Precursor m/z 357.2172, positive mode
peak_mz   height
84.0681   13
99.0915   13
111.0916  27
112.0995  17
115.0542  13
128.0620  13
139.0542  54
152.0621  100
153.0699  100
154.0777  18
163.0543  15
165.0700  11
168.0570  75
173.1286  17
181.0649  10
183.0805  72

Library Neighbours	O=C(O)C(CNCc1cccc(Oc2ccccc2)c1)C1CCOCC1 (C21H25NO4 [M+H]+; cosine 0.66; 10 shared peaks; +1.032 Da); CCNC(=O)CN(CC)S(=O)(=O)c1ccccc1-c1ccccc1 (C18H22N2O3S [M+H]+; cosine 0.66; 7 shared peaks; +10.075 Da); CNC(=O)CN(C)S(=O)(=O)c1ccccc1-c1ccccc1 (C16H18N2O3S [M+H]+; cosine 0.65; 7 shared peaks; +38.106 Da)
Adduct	[M+H]+
Formula	C21H28N2O3
Fragments	183.0805 C13H11O+, 168.0570 C12H8O+, 154.0777 C12H10+, 153.0699 C12H9+, 152.0621 C12H8+, 139.0542 C11H7+, 112.0995 C6H12N2+, 111.0916 C6H11N2+
Class	Benzenoids > Benzene and substituted derivatives > Diphenylethers
Groups	alcohol, tertiary amine, benzene ring, piperazine
Smiles	C1CN(Cc2cccc(Oc3ccccc3)c2)CCN1CCOCCO
Instrument	Orbitrap ID-X, MSn scans merged into one pseudo-MS2
Collision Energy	NCE 20/40/45/60 merged
